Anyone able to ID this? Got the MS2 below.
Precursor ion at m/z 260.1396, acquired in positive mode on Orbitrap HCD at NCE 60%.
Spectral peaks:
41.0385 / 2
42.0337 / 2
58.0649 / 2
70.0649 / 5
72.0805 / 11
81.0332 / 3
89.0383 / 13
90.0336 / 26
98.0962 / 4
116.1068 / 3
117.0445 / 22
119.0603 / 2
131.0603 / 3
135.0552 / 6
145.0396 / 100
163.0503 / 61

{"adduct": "[M+H]+", "precursor_ion": "C14H18N3O2+", "fragments": "145.0396 C8H5N2O+; 117.0445 C7H5N2+; 90.0336 C6H4N+", "formula": "C14H17N3O2", "rdbe": "8", "groups": "amide, benzene ring, pyrazole", "smiles": "c1ccc2c(C(=O)N3CCCOC(C)C3)n[nH]c2c1"}
